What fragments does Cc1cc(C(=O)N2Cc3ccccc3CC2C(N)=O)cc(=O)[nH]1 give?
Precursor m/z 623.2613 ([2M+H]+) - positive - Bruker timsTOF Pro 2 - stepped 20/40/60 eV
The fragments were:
108.0435(44) [C6H6NO+]
130.0654(27) [C9H8N+]
136.0398(480) [C7H6NO2+]
267.1129(1000) [C16H15N2O2+]
295.1083(452) [C17H15N2O3+]
312.1351(623) [C17H18N3O3+]
Collision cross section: 246.9
